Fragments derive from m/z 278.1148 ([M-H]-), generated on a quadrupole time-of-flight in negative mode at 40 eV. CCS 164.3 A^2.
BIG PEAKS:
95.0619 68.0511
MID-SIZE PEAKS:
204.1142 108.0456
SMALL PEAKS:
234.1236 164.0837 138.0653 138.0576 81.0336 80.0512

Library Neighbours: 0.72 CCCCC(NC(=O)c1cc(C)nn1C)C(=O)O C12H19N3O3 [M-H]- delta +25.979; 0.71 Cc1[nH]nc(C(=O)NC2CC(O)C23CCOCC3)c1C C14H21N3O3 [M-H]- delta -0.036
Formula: C13H17N3O4
Smiles: O=C(O)C12COCC1CN(C(=O)c1c(C)cnn1C)C2
